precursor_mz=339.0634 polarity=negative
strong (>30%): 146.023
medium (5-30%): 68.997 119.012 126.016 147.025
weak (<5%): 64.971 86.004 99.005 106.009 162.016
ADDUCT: [M-H]-
FORMULA: C12H15F3N2O4S
SMILES: CCC(C)N(CC(=O)O)S(=O)(=O)c1cnccc1C(F)(F)F
INSTRUMENT: Bruker timsTOF Pro 2
COLLISION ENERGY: 60 eV
CCS: 165.3
